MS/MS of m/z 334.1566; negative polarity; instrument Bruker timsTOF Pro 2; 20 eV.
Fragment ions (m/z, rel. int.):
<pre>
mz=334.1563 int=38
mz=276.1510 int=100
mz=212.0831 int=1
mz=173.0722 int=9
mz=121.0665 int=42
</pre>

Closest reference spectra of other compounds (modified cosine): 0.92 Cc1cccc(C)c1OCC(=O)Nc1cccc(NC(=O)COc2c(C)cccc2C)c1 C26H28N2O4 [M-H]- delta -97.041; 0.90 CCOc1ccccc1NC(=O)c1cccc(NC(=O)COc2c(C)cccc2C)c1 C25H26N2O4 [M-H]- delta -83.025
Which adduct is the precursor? [M-H]-
Theoretical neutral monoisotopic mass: 335.1634
Formula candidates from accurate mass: C20H21N3O2 (+1.5 ppm), C12H25N5O4S (+3.4 ppm), C9H23F2N5O6 (+6.7 ppm), C16H27ClFNO3 (-7.4 ppm), C8H18F5N9 (+10.0 ppm); 36 CHNOPSFCl formulas within 10 ppm
From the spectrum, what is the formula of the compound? C20H21N3O2
Groups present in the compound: amide; benzene ring; imidazole
Molecular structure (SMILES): Cc1cccc(C)c1OCC(=O)Nc1cccc(-c2nccn2C)c1
